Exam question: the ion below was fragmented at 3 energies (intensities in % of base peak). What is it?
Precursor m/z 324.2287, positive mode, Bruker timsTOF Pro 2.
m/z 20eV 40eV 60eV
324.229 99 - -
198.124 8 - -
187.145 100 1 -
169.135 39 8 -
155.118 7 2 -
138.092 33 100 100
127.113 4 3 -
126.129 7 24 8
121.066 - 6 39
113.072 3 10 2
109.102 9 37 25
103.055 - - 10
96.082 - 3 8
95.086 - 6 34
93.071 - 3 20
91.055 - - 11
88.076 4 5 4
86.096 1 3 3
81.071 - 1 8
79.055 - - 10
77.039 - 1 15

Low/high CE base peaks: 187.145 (C9H19N2O2+) / 138.092 (C8H12NO+).
1. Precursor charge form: [M+H]+
2. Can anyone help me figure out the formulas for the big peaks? 187.145 C9H19N2O2+; 169.135 C9H17N2O+; 138.092 C8H12NO+; 126.129 C8H16N+; 121.066 C8H9O+; 109.102 C8H13+; 103.055 C8H7+; 95.086 C7H11+
3. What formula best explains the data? C17H29N3O3
4. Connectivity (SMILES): CC1(C)CC(NC(=O)NC23CCCCC2NC(=O)C3)C(C)(C)O1
5. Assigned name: rac-1-[(3aR,7aS)-2-oxo-octahydro-1H-indol-3a-yl]-3-(2,2,5,5-tetramethyloxolan-3-yl)urea
